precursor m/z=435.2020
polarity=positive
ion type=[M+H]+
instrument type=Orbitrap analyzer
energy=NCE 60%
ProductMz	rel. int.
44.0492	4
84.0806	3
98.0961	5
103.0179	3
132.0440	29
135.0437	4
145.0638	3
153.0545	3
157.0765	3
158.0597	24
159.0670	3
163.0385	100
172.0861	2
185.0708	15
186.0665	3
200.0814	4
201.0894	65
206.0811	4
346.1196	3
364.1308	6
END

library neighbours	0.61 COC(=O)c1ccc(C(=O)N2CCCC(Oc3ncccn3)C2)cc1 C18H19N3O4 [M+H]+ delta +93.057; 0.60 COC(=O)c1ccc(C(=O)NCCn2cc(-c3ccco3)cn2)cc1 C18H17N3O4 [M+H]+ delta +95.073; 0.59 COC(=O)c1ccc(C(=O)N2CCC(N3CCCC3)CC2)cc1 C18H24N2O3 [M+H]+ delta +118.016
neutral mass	434.1954
formula	C24H26N4O4
precursor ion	C24H27N4O4+
groups	ester; amide; methoxy; tertiary amine; benzene ring; pyrrolidine
smiles	COC(=O)c1ccc(C(=O)NCc2nn(CCN3CCCC3)c(=O)c3ccccc23)cc1
